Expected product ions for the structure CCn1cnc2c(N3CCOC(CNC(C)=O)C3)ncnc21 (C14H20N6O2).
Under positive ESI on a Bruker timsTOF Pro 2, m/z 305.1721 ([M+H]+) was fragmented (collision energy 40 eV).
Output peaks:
#MZ  intensity
135.0669  53
162.0778  416
164.0940  36
174.0780  52
176.0931  51
190.1093  1000
202.1094  122
208.1199  124
220.1196  48
246.1353  150
263.1620  104
305.1730  55
Ion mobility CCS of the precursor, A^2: 167.2
